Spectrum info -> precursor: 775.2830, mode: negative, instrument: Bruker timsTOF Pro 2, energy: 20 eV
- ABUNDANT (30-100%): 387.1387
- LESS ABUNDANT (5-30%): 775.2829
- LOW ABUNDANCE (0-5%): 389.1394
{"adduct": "[2M-H]-", "formula": "C20H24N2O4S"}
